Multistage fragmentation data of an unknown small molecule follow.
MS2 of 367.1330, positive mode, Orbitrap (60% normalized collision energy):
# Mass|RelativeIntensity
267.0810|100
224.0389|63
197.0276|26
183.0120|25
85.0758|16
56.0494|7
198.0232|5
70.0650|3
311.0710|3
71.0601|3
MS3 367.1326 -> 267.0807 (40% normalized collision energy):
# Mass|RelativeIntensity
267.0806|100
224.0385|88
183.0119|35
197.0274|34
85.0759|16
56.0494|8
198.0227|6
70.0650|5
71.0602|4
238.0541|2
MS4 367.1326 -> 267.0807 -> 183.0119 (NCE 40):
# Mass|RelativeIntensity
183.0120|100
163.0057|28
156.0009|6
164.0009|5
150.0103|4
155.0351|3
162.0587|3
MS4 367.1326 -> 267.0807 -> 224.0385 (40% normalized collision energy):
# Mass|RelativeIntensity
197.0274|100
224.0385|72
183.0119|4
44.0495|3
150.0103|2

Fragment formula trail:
C17H21ClFN4O2+ -(C5H8O2)-> C12H13ClFN4+ -(C4H8N2)-> C8H5ClFN2+
C17H21ClFN4O2+ -(C5H8O2)-> C12H13ClFN4+ -(C2H5N)-> C10H8ClFN3+
1. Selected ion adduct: [M+H]+
2. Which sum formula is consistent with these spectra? C17H20ClFN4O2
3. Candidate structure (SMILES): CC(C)(C)OC(=O)N1CCN(c2ncnc3c(F)cc(Cl)cc23)CC1
